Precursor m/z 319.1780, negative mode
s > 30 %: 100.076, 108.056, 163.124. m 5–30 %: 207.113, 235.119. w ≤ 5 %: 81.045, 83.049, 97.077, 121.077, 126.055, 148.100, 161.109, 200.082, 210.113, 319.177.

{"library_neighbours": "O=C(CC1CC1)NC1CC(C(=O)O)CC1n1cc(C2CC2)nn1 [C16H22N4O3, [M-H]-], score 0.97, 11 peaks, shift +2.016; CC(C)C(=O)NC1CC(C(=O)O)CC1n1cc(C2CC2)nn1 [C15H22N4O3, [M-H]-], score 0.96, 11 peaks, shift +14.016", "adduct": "[M-H]-", "formula": "C16H24N4O3", "precursor_ion": "C16H23N4O3-", "fragments": "235.119 C11H15N4O2-; 121.077 C7H9N2-; 108.056 C5H6N3-; 100.076 C5H10NO-", "rdbe": "7", "smiles": "CC(C)CC(=O)NC1CC(C(=O)O)CC1n1cc(C2CC2)nn1", "name": "(3S,4R)-3-(4-cyclopropyl-1H-1,2,3-triazol-1-yl)-4-(3-methylbutanamido)cyclopentane-1-carboxylic acid", "instrument": "Bruker timsTOF Pro 2", "collision_energy": "40 eV", "ccs": "180.5"}
